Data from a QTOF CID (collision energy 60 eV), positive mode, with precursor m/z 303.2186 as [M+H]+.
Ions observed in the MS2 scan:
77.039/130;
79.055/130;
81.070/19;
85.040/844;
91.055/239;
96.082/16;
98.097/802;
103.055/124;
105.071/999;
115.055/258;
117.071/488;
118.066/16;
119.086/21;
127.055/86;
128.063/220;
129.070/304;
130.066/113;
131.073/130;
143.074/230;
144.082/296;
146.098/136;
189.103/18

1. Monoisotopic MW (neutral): 302.2107
2. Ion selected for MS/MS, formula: C17H27N4O+
3. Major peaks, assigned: 105.071 C8H9+, 98.097 C6H12N+, 85.040 C3H5N2O+
4. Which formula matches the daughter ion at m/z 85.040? C3H5N2O+
5. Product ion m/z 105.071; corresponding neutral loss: C9H18N4O
6. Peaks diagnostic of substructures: 91.055 = benzyl/tropylium
7. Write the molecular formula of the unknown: C17H26N4O
8. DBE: 7
9. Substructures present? primary amine; secondary amine; urea; benzene ring; piperidine
10. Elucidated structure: C1(CN)CCN(C(=O)NCC2Cc3ccccc3CN2)CC1
